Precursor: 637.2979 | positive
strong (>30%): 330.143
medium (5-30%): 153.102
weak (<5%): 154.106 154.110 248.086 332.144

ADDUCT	[2M+Na]+
FORMULA	C15H21N3O4
SMILES	n1oc(CCCC(=O)N2CCC(C)(C(=O)O)C2)nc1C1CC1
INSTRUMENT	Bruker timsTOF Pro 2
COLLISION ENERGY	20/40/60 eV combined
